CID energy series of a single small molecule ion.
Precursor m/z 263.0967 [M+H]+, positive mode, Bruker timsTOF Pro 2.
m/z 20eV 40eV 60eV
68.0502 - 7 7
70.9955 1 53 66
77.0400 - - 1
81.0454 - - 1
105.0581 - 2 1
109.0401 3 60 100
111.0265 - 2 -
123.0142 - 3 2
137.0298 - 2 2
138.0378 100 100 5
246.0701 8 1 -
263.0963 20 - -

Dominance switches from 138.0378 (C7H8NS+) to 109.0401 (C5H5N2O+) across the collision energy range.
{"formula": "C12H14N4OS", "smiles": "Cn1ccc(C(=O)NCc2csc(C3CC3)n2)n1", "name": "N-[(2-cyclopropyl-1,3-thiazol-4-yl)methyl]-1-methyl-1H-pyrazole-3-carboxamide"}
